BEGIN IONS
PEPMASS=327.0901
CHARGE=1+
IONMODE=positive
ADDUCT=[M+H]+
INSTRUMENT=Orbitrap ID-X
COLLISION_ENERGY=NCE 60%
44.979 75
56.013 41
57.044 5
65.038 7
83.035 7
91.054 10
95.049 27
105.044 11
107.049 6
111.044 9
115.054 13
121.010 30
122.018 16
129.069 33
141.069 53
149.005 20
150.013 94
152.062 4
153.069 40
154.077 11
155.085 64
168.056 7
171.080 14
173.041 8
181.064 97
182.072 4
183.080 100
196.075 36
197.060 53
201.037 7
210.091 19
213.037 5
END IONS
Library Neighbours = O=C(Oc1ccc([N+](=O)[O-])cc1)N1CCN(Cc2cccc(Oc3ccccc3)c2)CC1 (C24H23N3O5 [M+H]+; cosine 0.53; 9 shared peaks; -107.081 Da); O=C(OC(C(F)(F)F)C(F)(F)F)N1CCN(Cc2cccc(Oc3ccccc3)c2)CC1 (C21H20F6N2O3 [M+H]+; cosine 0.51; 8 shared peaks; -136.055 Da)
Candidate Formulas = C14H16FN2O4P (-1.1 ppm), C17H15N2O3P (+2.4 ppm), C16H14N4O2S (-2.8 ppm), C15H19Cl2F3 (+3.8 ppm); 41 CHNOPSFCl formulas within 5 ppm
Formula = C16H14N4O2S
Fragments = 197.060 C13H9O2+, 183.080 C13H11O+, 181.064 C13H9O+, 149.005 C8H5OS+, 122.018 C7H6S+, 121.010 C7H5S+, 95.049 C6H7O+, 44.979 CHS+
Smiles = c1cc(C(=O)CSc2nnnn2C)ccc1Oc1ccccc1
